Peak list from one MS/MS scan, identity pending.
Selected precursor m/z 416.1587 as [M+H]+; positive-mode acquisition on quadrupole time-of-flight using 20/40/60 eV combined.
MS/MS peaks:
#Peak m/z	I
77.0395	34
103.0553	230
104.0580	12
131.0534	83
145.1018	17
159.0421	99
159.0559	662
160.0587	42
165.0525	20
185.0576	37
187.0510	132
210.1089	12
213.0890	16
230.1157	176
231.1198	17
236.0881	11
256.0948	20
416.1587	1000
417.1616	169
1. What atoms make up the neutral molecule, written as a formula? C22H20F3N3O2
2. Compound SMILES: c12ccccc1c(CC(=O)N1CCCC(c3cccc(C(F)(F)F)c3)C1)n[nH]c2=O
